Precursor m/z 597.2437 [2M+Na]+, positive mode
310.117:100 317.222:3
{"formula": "C15H17N3O3", "precursor_ion": "C30H34N6NaO6+", "instrument": "Bruker timsTOF Pro 2", "collision_energy": "20/40/60 eV combined", "ccs": "256.4"}
